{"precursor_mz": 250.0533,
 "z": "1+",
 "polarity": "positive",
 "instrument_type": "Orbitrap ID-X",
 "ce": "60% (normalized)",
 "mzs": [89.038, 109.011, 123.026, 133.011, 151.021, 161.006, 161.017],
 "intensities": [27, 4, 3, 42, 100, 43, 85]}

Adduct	[M+H]+
Neutral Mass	249.0460
Formula	C12H11NO3S
Fragments	161.006 C9H5OS+; 133.011 C8H5S+
Groups	carboxylic acid; amide; benzene ring; thiophene
Smiles	CC(NC(=O)c1ccc2sccc2c1)C(=O)O
